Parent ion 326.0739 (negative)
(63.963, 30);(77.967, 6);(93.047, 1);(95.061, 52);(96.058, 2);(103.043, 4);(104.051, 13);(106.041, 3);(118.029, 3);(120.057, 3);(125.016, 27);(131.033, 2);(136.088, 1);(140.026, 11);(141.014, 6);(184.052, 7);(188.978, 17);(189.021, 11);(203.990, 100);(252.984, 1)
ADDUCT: [M-H]-
NEUTRAL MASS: 327.0808
FORMULA: C14H18ClN3O2S
PRECURSOR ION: C14H17ClN3O2S-
FRAGMENTS: 188.978 C7H6ClO2S-, 125.016 C7H6Cl-, 120.057 C6H6N3-, 104.051 C7H6N-, 95.061 C5H7N2-, 77.967 NO2S-, 63.963 O2S-
SMILES: Cc1ccc(S(=O)(=O)NC(C)c2cn(C)nc2C)cc1Cl
NAME: 3-chloro-N-[1-(1,3-dimethyl-1H-pyrazol-4-yl)ethyl]-4-methylbenzene-1-sulfonamide
INSTRUMENT: Bruker timsTOF Pro 2
COLLISION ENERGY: 60 eV
CCS: 173.0
